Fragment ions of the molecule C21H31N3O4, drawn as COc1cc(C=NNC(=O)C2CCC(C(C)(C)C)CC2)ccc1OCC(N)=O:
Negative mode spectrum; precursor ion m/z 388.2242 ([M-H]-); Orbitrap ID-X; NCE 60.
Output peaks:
strong (>30%): 133.0157
medium (5-30%): 105.0211 148.0392
weak (<5%): 132.0318 149.0344
